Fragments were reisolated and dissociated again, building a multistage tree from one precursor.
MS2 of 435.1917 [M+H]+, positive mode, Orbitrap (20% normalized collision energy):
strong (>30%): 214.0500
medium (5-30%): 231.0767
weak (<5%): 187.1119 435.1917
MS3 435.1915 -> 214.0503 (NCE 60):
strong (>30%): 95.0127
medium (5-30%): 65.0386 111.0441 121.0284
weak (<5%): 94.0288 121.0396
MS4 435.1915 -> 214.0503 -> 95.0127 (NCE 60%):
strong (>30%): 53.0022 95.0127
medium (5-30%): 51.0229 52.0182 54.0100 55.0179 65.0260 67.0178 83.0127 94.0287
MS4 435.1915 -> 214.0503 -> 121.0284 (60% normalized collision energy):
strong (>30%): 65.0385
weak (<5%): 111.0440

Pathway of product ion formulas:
C25H27N2O5+ -(C13H19NO2)-> C12H8NO3+ -(C7H5NO)-> C5H3O2+
C25H27N2O5+ -(C13H19NO2)-> C12H8NO3+ -(C5H3NO)-> C7H5O2+
formula: C25H26N2O5
class: Benzene and substituted derivatives / Anilides
smiles: COc1ccc(C2(CNC(=O)c3ccc(NC(=O)c4ccco4)cc3)CCOCC2)cc1
name: JW 55
